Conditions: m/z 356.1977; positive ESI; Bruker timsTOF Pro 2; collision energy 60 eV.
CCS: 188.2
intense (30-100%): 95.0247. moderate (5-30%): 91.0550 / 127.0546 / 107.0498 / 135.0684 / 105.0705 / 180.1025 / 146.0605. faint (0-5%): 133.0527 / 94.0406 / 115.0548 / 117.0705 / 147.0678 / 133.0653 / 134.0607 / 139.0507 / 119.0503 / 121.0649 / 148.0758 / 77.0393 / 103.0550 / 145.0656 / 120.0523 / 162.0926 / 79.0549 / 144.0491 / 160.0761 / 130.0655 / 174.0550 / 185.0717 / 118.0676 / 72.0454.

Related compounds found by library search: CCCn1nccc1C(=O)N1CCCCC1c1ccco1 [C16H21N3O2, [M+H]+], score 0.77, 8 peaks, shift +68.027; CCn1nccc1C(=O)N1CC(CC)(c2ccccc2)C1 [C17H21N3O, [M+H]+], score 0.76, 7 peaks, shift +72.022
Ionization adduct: [M+H]+
Which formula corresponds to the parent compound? C20H25N3O3
Are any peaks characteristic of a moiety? 91.0550 = benzyl/tropylium
Title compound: 3-[4-(1-cyclohexyl-1H-pyrazole-3-carbonyl)morpholin-2-yl]phenol
Annotated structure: O=C(c1ccn(C2CCCCC2)n1)N1CCOC(c2cccc(O)c2)C1
